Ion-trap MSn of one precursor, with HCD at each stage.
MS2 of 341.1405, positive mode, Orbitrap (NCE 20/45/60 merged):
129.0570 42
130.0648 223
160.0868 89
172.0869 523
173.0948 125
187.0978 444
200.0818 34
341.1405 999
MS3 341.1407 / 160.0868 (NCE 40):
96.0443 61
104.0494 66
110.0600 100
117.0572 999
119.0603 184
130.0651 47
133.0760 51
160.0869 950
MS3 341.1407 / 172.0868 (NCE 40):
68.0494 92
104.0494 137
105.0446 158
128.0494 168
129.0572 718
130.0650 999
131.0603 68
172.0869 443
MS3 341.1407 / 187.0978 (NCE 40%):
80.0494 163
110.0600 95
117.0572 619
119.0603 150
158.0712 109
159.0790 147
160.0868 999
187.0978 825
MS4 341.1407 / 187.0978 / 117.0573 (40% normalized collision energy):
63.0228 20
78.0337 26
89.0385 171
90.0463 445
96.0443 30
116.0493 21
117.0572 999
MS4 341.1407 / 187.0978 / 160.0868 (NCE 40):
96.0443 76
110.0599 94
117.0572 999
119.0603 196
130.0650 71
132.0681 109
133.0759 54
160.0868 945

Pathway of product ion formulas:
C18H18FN4O2+, minus C9H8FNO2 gives C9H10N3+
C18H18FN4O2+, minus C8H8FNO2 gives C10H10N3+
C18H18FN4O2+, minus C8H7FO2 gives C10H11N4+, minus C2H4N3 gives C8H7N+
C18H18FN4O2+, minus C8H7FO2 gives C10H11N4+, minus CHN gives C9H10N3+
Q: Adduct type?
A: [M+H]+
Q: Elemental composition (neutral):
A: C18H17FN4O2
Q: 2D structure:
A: O=C(COc1ccccc1F)NCc1cc(-c2ccccn2)nn1C
